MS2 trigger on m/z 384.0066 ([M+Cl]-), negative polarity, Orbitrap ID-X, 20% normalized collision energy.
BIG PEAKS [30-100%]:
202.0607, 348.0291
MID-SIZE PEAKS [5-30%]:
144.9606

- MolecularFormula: C16H13Cl2N3O2
- Give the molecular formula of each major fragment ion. 348.0291 C16H12Cl2N3O2-; 202.0607 C10H8N3O2-; 144.9606 C6H3Cl2-
- Characteristic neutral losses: ClH (hydrogen chloride) to 348.0291
- Groups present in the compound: amide, benzene ring, pyridine, aryl chloride
- What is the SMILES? O=C(Nc1ccnc(NC(=O)C2CC2)c1)c1c(Cl)cccc1Cl
